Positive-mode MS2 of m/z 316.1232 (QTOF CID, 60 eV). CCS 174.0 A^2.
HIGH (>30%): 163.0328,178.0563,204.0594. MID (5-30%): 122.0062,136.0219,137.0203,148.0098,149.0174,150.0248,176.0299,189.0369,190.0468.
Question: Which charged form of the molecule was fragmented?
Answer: [M+H]+
Question: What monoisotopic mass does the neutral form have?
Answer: 315.1154
Question: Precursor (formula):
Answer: C15H18N5OS+
Question: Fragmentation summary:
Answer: 204.0594 C10H10N3S+, 176.0299 C8H6N3S+, 163.0328 C8H7N2S+, 150.0248 C7H6N2S+, 149.0174 C7H5N2S+, 148.0098 C7H4N2S+
Question: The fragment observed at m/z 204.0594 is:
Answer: C10H10N3S+
Question: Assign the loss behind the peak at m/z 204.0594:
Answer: C5H8N2O
Question: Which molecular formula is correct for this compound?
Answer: C15H17N5OS
Question: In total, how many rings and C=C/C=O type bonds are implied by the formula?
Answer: 10
Question: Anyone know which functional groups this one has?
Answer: aniline nitrogen, pyrrolidine, thiophene, pyrimidine
Question: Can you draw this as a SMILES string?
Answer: CCc1cc2c(N3CCCC3c3nc(C)no3)ncnc2s1
Question: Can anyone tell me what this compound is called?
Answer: 5-(1-{6-ethylthieno[2,3-d]pyrimidin-4-yl}pyrrolidin-2-yl)-3-methyl-1,2,4-oxadiazole
